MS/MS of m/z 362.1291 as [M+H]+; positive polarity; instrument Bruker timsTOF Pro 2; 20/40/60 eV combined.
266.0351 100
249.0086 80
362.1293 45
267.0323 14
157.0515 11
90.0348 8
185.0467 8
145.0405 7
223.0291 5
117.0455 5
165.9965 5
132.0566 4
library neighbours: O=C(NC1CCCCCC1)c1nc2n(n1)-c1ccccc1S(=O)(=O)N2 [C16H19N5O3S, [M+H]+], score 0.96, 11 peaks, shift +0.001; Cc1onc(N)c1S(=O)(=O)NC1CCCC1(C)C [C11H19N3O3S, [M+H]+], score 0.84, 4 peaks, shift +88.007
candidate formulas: C10H18F3N5O6 (+2.5 ppm), C16H19N5O3S (+2.7 ppm), C15H21ClF5NO (-3.8 ppm), C13H23ClF3N3OS (+4.4 ppm), C10H19ClF3N7O2 (-6.3 ppm); 88 CHNOPSFCl formulas within 10 ppm
formula: C16H19N5O3S
precursor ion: C16H20N5O3S+
groups: amide; sulfonamide; benzene ring
smiles: CC1CCC(NC(=O)c2nc3n(n2)-c2ccccc2S(=O)(=O)N3)CC1
